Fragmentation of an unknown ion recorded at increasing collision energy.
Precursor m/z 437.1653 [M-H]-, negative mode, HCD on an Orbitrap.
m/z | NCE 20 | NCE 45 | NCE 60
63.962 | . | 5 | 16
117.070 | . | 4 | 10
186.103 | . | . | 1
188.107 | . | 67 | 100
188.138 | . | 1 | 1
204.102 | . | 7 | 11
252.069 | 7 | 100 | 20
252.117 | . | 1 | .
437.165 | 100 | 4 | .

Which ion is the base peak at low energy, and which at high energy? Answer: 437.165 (C23H25N4O3S-) and 188.107 (C12H14NO-), respectively.
1. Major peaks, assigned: 252.069 C12H14NO3S-, 188.107 C12H14NO-, 63.962 O2S-
2. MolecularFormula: C23H26N4O3S
3. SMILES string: O=S(=O)(Nc1cc(-c2cc(C)cc(C)c2)[nH]n1)c1ccc2c(c1)CCN(C(C)=O)CC2
